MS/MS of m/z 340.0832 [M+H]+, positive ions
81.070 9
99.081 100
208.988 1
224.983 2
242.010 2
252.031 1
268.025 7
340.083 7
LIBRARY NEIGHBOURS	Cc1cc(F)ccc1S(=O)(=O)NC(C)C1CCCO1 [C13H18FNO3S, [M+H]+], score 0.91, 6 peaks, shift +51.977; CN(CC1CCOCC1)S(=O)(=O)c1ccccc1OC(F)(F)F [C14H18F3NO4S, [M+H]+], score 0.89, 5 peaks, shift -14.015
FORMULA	C13H16F3NO4S
PRECURSOR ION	C13H17F3NO4S+
SMILES	CC(NS(=O)(=O)c1cccc(OC(F)(F)F)c1)C1CCCO1
INSTRUMENT	Bruker timsTOF Pro 2
COLLISION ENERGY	20 eV
CCS	167.4
